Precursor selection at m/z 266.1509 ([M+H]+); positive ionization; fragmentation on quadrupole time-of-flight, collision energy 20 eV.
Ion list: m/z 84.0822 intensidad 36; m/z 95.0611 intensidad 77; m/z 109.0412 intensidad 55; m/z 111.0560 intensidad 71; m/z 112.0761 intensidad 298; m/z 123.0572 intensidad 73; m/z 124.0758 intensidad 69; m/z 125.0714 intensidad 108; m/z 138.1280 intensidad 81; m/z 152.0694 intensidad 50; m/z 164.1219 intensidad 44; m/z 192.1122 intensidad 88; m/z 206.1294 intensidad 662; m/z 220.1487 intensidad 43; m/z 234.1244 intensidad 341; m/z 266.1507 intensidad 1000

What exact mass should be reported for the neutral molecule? 265.1426. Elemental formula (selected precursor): C13H20N3O3+. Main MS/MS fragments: 234.1244 C12H16N3O2+; 206.1294 C11H16N3O+; 192.1122 C10H14N3O+; 125.0714 C6H9N2O+; 123.0572 C6H7N2O+; 112.0761 C6H10NO+; 111.0560 C5H7N2O+; 95.0611 C5H7N2+. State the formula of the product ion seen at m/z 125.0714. C6H9N2O+. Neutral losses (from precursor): CH4O (methanol) to 234.1244, C3H6O2 (C3H6O2 (methyl acetate or propionic acid)) to 192.1122. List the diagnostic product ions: 84.0822 = tetrahydropyridinium (piperidine type). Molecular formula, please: C13H19N3O3. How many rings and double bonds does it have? 6. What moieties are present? amide; alcohol; methoxy; piperidine; pyrazole. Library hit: rac-1-[(1R,6R)-1-hydroxy-3-azabicyclo[4.1.0]heptan-3-yl]-2-methoxy-2-(1-methyl-1H-pyrazol-4-yl)ethan-1-one. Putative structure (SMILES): COC(C(=O)N1CCC2CC2(O)C1)c1cnn(C)c1.
